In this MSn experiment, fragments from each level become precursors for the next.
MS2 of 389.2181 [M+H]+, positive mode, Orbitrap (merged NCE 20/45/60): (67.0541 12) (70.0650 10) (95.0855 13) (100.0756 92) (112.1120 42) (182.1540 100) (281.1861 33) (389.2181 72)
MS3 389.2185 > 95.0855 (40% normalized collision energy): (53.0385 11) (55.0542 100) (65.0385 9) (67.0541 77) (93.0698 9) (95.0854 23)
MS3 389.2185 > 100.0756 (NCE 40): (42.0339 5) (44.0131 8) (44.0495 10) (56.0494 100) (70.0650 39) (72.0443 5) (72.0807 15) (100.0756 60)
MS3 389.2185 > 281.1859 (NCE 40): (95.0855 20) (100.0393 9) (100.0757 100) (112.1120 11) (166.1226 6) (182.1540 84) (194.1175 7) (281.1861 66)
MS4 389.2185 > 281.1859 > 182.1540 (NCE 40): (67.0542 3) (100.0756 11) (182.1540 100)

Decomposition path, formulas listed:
C20H29N4O4+ -(C13H18N4O4)-> C7H11+
C20H29N4O4+ -(C15H19N3O3)-> C5H10NO+
Top-ranked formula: C20H28N4O4
Compound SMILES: O=C(CCc1nc(-c2ccco2)no1)N1CCC(CCN2CCOCC2)CC1
Annotated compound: 3-[3-(furan-2-yl)-1,2,4-oxadiazol-5-yl]-1-{4-[2-(morpholin-4-yl)ethyl]piperidin-1-yl}propan-1-one
